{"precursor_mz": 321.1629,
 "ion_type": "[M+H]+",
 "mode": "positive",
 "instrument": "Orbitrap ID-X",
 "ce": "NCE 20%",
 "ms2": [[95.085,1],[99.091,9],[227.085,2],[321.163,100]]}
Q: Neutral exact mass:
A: 320.1558
Q: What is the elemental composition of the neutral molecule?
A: C17H24N2O2S
Q: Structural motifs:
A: tertiary amine, sulfonamide, benzene ring, piperazine
Q: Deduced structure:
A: c1cccc(S(=O)(=O)N2CCN(CC3CC=CCC3)CC2)c1
